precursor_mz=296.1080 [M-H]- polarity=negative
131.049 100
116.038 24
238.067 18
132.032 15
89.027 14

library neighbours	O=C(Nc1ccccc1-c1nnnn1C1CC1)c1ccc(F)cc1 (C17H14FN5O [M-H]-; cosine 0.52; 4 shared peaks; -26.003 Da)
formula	C13H19N3O3S
groups	alcohol; sulfonamide; benzene ring; pyrazole
smiles	CC(O)CNS(=O)(=O)c1ccc2c(cnn2C(C)C)c1
name	N-[(2R)-2-hydroxypropyl]-1-(propan-2-yl)-1H-indazole-5-sulfonamide
instrument	Bruker timsTOF Pro 2
collision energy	60 eV
ccs	180.5
